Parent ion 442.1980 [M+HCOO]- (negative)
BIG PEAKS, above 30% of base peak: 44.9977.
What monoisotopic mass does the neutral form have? 397.2002. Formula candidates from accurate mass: C10H27F4N9OS (+0.6 ppm), C14H31N5O6S (+0.7 ppm), C22H27N3O4 (-0.9 ppm), C23H23N7 (-4.3 ppm), C25H26F3N (-4.9 ppm); 36 CHNOPSFCl formulas within 5 ppm. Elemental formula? C22H27N3O4. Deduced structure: c1(OC)cc(CNC(=O)N2CCCC2Cc2ccccc2)ccc1OCC(N)=O. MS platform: Orbitrap ID-X. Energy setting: NCE 20.
